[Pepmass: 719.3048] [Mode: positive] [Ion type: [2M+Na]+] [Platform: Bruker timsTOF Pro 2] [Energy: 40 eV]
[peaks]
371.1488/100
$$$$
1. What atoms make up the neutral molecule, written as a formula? C20H20N4O2
2. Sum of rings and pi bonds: 13
